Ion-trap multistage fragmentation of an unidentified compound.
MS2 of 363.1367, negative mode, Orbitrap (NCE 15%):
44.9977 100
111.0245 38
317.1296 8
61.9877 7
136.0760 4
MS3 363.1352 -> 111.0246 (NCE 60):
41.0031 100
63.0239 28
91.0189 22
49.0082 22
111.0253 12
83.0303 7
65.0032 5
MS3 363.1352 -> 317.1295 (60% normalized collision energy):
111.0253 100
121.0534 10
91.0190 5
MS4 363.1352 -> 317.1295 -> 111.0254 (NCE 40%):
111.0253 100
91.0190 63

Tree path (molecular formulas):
C18H20FN2O5- -(CH2O2)-> C17H18FN2O3- -(C11H14N2O2)-> C6H4FO-
{"adduct": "[M+HCOO]-", "formula": "C17H19FN2O3", "smiles": "COc1ccc(C)cc1NC(=O)NCCOc1ccc(F)cc1"}
